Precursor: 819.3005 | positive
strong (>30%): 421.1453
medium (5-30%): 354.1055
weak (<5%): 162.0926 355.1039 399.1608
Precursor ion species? [2M+Na]+
Theoretical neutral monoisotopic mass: 398.1554
Which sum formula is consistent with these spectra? C21H20F2N4O2
Determine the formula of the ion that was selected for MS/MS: C42H40F4N8NaO4+
Give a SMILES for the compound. C(=O)(NCC)c1cccc(CNC(=O)c2nn(-c3c(F)cccc3F)cc2C)c1
Instrument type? Bruker timsTOF Pro 2
Which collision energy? 60 eV
CCS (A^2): 281.0
